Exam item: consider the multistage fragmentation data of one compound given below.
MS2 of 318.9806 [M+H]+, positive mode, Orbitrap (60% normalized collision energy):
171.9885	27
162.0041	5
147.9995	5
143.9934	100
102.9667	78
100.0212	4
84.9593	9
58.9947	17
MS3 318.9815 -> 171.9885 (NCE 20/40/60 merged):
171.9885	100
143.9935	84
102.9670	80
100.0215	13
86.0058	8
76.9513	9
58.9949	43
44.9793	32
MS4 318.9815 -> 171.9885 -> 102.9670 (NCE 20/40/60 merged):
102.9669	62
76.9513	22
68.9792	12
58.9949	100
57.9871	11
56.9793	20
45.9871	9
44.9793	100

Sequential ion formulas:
C9H11N4OS4+ -(C3H5N3S2)-> C6H6NOS2+
formula: C9H10N4OS4
smiles: CSc1nnc(NC(=O)CSc2nc(C)cs2)s1
